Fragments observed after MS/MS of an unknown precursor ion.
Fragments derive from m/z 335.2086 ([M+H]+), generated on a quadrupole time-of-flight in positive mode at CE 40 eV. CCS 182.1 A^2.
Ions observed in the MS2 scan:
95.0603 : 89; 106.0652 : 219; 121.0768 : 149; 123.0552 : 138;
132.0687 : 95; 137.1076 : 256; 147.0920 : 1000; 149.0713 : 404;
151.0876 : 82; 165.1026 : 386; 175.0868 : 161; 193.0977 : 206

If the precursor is [M+H]+, then M = 335.2086 - 1.0073 = 334.2013 Da.
A 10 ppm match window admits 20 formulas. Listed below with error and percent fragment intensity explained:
C10H26N10OS +0.4 ppm, 48%
C17H26N4O3 +2.5 ppm, 100%
C15H23FN8 -4.9 ppm, 57%
C11H27N8O2P +5.6 ppm, 44%
C22H26N2O -9.5 ppm, 94%
Only C17H26N4O3 explains m/z 193.0977, assigning it to C10H13N2O2+; C22H26N2O does not.
Final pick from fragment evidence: C17H26N4O3, at +2.5 ppm, RDBE 7.
What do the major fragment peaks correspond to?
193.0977 C10H13N2O2+, loss of C7H14N2O
175.0868 C10H11N2O+, loss of C7H16N2O2
165.1026 C9H13N2O+, loss of C8H14N2O2
149.0713 C8H9N2O+, loss of C9H18N2O2
147.0920 C9H11N2+, loss of C8H16N2O3
137.1076 C8H13N2+, loss of C9H14N2O3
123.0552 C6H7N2O+, loss of C11H20N2O2
121.0768 C7H9N2+, loss of C10H18N2O3
106.0652 C7H8N+, loss of C10H19N3O3
Parts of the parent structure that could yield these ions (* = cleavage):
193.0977 *C(=O)c1cn(C)nc1C1CCOCC1
165.1026 *c1cn(C)nc1C1CCOCC1
149.0713 *c1cn(*)nc1C1CCOCC1
123.0552 *NC(=O)C1CCCN(*)C1
All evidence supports C17H26N4O3 with the connectivity CNC(=O)C1CCCN(C(=O)c2cn(C)nc2C2CCOCC2)C1.
